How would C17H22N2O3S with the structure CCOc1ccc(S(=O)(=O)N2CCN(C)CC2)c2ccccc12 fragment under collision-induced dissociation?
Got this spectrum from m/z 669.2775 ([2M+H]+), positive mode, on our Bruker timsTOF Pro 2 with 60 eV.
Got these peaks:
intense (>30%)	99.0922 [C5H11N2+] 171.0792 187.0758 235.0422 [C12H11O3S+]
moderate (5-30%)	70.0645 [C4H8N+] 100.0998 [C5H12N2+] 159.0443 159.0477 163.0544 164.0533 171.0831
